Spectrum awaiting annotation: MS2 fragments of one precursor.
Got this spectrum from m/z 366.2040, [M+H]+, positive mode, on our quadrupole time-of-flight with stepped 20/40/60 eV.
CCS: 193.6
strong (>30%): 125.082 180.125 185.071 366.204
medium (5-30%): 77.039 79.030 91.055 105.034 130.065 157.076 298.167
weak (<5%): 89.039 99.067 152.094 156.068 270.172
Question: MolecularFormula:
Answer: C19H23N7O
Question: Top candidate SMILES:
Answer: C1CC(c2nc(=N)n(C)[nH]2)CCN1C(=O)c1ccc(Cn2cccn2)cc1
